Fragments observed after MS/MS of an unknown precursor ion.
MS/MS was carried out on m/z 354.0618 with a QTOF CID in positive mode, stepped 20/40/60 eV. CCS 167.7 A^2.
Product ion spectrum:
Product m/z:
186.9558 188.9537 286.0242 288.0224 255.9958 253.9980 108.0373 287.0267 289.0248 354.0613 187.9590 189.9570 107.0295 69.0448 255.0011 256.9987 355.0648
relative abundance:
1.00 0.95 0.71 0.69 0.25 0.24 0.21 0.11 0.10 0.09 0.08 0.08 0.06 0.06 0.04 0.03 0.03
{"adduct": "[M+H]+", "formula": "C15H17BrFN3O", "smiles": "COC1CC(c2ncc[nH]2)N(Cc2cccc(F)c2Br)C1"}
